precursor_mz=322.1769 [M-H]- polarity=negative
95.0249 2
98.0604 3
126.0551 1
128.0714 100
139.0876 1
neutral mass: 323.1845
formula: C16H25N3O4
precursor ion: C16H24N3O4-
rdbe: 6
smiles: CC1(C(=O)O)CCN(C(=O)CCCc2nc(C(C)(C)C)no2)C1
instrument: Bruker timsTOF Pro 2
collision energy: 40 eV
ccs: 199.8
